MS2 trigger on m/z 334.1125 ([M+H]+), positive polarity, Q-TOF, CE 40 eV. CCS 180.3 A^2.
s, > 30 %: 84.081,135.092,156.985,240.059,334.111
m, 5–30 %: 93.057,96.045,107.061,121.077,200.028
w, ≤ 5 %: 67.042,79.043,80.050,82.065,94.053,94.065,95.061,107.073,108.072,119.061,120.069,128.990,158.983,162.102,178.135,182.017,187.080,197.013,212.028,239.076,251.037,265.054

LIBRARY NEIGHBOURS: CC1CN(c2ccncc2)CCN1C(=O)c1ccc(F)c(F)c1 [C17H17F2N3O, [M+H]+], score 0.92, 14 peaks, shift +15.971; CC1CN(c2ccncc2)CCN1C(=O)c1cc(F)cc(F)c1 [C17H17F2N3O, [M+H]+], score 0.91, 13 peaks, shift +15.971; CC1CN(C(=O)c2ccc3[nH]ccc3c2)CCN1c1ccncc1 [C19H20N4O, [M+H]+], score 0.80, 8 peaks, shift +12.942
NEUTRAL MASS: 333.1044
CANDIDATE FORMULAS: C17H17ClFN3O (+2.4 ppm), C9H21ClFN5O3S (+4.4 ppm), C14H23NO4S2 (-4.9 ppm); 66 CHNOPSFCl formulas within 10 ppm
FORMULA: C17H17ClFN3O
GROUPS: amide, benzene ring, pyridine, piperazine, aryl fluoride, aryl chloride
SMILES: CC1CN(c2ccncc2)CCN1C(=O)c1cc(F)cc(Cl)c1
